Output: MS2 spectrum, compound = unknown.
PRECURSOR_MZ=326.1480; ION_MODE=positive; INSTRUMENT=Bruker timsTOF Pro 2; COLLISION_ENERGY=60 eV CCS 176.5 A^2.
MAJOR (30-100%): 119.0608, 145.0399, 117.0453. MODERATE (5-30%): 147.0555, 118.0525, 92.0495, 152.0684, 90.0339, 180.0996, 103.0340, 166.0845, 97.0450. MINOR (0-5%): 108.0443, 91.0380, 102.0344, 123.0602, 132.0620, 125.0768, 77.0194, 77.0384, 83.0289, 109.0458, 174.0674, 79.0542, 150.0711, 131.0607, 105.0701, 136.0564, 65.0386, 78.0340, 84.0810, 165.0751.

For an [M+H]+ ion, the uncharged species has mass 326.1480 - 1.0073 = 325.1407 Da.
Elemental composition C16H18F3N3O (+1.6 ppm, RDBE 8), picked from 37 formulas within 10 ppm.
Fragment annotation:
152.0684 C6H9F3N+, loss of C10H10N2O
147.0555 C8H7N2O+, loss of C8H12F3N
145.0399 C8H5N2O+, loss of C8H14F3N
119.0608 C7H7N2+, loss of C9H12F3NO
118.0525 C7H6N2+, loss of C9H13F3NO
117.0453 C7H5N2+, loss of C9H14F3NO
92.0495 C6H6N+, loss of C10H13F3N2O
What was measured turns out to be CC1(C)CN(C(=O)c2c[nH]c3ncccc23)CCC1C(F)(F)F, i.e. C16H18F3N3O.
